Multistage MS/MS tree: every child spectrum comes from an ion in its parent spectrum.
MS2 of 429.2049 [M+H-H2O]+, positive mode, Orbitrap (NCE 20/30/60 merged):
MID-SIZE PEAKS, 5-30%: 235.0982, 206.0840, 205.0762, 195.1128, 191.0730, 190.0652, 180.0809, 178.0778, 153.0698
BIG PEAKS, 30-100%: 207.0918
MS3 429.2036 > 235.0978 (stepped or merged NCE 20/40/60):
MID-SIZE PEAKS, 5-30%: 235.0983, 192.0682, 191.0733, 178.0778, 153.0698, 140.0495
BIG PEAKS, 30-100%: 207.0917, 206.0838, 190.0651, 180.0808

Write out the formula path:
C24H25N6O2+ -(C10H14N2O2)-> C14H11N4+
{"formula": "C24H26N6O3", "class": "Benzenoids > Benzene and substituted derivatives > Biphenyls and derivatives", "name": "Olmesartan", "smiles": "CCCc1nc(C(C)(C)O)c(C(=O)O)n1Cc1ccc(-c2ccccc2-c2nn[nH]n2)cc1"}
